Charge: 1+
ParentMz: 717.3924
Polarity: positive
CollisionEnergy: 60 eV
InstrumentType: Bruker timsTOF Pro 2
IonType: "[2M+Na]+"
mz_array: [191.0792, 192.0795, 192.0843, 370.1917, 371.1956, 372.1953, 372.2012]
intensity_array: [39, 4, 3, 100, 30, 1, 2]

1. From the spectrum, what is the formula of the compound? C19H26FN3O2
2. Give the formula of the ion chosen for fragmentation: C38H52F2N6NaO4+
3. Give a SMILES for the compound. CCC(=O)N1CCC(NC(=O)N2CCC(c3cccc(F)c3)CC2)C1
